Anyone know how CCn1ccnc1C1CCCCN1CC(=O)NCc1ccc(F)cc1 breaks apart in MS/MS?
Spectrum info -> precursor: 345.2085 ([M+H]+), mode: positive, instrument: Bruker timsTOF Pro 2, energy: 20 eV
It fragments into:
dominant: [249.141 [C14H18FN2O+]]
intermediate: [345.209 [C19H26FN4O+] 220.145 [C12H18N3O+] 192.150 97.077 [C5H9N2+]]
